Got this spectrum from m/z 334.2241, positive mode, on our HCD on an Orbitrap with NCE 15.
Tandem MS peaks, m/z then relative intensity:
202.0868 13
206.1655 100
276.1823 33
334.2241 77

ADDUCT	[M+H]+
CANDIDATE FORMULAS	C17H27N5O2 (+1.0 ppm), C17H35NOS2 (+2.5 ppm), C15H32N3O3P (-3.9 ppm), C16H32ClN3O2 (-4.4 ppm), C12H27F4N5O (+5.0 ppm); 7 CHNOPSFCl formulas within 5 ppm
FORMULA	C17H27N5O2
FRAGMENTS	276.1823 C14H22N5O+; 206.1655 C12H20N3+
RDBE	7
GROUPS	methoxy; tertiary amine; nitrile
SMILES	COC(C)c1noc(CN2CCCN(C3CCC(C#N)C3)CC2)n1
